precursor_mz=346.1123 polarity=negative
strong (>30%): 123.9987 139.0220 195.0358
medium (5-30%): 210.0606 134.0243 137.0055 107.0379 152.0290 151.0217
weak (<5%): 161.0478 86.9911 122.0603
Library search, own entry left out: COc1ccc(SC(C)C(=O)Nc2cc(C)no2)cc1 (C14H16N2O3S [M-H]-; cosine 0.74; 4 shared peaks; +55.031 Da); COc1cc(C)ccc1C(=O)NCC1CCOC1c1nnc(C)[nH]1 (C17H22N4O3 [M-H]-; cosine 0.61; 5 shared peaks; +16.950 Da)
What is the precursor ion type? [M-H]-
Monoisotopic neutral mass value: 347.1191
Chemical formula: C18H21NO4S
Resolved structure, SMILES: COc1ccc(SC(C)C(=O)NCc2ccc(O)c(OC)c2)cc1
Instrument: Bruker timsTOF Pro 2
CE: 40 eV
CCS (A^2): 177.0
